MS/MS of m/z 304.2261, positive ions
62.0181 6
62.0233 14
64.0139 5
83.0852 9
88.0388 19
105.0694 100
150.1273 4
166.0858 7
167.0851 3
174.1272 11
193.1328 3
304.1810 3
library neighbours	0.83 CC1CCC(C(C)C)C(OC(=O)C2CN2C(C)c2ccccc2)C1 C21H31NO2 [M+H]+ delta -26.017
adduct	[M+H]+
neutral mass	303.2198
formula	C19H29NO2
fragments	174.1272 C12H16N+; 105.0694 C8H9+; 88.0388 C3H6NO2+; 83.0852 C6H11+; 62.0233 CH4NO2+
smiles	CC1CCC(C(C)C)C(OC(=O)NC(C)c2ccccc2)C1
instrument	Orbitrap ID-X
collision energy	NCE 30%
